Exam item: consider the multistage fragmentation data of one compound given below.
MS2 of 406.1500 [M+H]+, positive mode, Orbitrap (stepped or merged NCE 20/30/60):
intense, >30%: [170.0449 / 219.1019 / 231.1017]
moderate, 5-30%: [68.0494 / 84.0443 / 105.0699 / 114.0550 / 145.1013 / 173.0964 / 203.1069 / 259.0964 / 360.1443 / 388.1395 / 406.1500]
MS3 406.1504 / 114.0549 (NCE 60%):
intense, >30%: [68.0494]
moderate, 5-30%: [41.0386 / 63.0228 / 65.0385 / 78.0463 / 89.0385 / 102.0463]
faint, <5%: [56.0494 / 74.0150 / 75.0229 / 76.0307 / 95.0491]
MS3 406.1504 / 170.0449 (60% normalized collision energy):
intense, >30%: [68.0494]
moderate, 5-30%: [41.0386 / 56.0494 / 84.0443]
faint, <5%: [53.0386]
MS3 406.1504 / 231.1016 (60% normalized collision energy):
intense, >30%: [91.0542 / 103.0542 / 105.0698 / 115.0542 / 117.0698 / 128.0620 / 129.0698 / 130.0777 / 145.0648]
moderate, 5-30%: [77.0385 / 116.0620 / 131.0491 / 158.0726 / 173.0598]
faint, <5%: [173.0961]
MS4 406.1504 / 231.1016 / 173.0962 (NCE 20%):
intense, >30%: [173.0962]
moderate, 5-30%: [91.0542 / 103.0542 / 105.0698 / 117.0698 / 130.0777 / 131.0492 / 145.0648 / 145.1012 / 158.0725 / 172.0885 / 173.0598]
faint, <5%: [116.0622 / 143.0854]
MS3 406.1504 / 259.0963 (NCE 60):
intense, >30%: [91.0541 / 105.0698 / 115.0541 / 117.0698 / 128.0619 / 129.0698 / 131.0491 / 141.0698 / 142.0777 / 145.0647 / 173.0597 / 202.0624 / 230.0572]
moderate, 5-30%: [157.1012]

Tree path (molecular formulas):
C20H24NO8+, minus C15H16O6 gives C5H8NO2+
C20H24NO8+, minus C13H16O4 gives C7H8NO4+
C20H24NO8+, minus C6H9NO5 gives C14H15O3+, minus C2H2O2 gives C12H13O+
C20H24NO8+, minus C5H9NO4 gives C15H15O4+
Formula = C20H23NO8
Smiles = c1(=O)cc(CCC)c2ccc(OCC(=O)NC(CCC(=O)O)C(=O)O)c(C)c2o1
Name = EiM07-16914
